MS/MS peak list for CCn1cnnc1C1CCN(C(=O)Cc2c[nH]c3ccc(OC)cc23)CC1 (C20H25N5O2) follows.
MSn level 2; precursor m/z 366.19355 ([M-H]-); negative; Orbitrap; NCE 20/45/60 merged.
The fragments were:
mass/charge	Abund [%]	Annotation
144.04534	100	C9H6NO-
151.09868	15	C7H11N4-
351.16964	18	C19H21N5O2-
366.19327	61	C20H24N5O2-
